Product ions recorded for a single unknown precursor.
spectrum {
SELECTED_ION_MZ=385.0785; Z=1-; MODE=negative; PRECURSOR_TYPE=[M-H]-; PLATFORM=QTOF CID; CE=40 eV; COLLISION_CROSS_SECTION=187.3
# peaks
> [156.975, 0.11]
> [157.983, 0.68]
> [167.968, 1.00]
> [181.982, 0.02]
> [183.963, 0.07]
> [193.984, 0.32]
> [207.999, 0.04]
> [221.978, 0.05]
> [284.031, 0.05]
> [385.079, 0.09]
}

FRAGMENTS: 193.984 C9H5ClNS-; 183.963 C7H3ClNOS-; 167.968 C7H3ClNS-; 157.983 C6H5ClNS-; 156.975 C9HOS-
FORMULA: C20H19ClN2O2S
SMILES: O=C1Nc2cc(Cl)ccc2SC1CC(=O)N(Cc1ccccc1)C1CC1
